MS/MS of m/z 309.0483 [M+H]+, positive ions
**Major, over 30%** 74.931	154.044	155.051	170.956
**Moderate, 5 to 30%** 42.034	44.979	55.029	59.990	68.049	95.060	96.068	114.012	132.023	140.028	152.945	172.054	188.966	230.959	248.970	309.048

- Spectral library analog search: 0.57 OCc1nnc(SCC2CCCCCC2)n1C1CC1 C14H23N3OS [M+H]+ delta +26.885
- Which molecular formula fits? C12H12N4O2S2
- Proposed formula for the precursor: C12H13N4O2S2+
- Main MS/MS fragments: 154.044 C6H8N3S+, 140.028 C5H6N3S+, 114.012 C3H4N3S+, 44.979 CHS+
- Elucidated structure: C=CCn1c(CSc2ccccc2[N+](=O)[O-])n[nH]c1=S
- MS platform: Orbitrap ID-X
- Which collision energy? merged NCE 20/30/60
